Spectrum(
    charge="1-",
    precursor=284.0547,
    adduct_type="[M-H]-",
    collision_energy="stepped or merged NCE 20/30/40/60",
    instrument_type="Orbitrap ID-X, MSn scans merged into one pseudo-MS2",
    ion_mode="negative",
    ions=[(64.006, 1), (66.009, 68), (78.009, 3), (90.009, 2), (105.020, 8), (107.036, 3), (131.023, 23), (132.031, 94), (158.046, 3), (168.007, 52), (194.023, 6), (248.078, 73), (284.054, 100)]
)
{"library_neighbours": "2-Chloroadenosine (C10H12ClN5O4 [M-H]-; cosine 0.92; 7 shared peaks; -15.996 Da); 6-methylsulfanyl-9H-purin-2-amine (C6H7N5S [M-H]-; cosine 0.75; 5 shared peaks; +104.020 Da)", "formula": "C10H12ClN5O3", "precursor_ion": "C10H11ClN5O3-", "fragments": "248.078 C10H10N5O3-, 168.007 C5H3ClN5-, 132.031 C5H2N5-", "rdbe": "7", "class": "Purine nucleosides / Purine 2-deoxyribonucleosides", "groups": "alcohol; imidazole; pyrimidine; aryl chloride", "smiles": "Nc1nc(Cl)nc2c1ncn2C1CC(O)C(CO)O1", "name": "Cladribine"}
